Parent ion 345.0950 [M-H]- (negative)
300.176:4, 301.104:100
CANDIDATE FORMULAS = C14H22N2O4S2 (+0.5 ppm), C19H16F2O4 (+1.8 ppm), C12H13F3N6O3 (+6.2 ppm), C13H21ClF2O6 (+8.1 ppm); 92 CHNOPSFCl formulas within 10 ppm
FORMULA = C14H22N2O4S2
RDBE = 5
GROUPS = carboxylic acid; tertiary amine; sulfonamide; piperazine; thiophene
SMILES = CN1CCN(S(=O)(=O)c2cc(C(=O)O)sc2C(C)(C)C)CC1
INSTRUMENT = Bruker timsTOF Pro 2
COLLISION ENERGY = 20 eV
CCS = 266.2
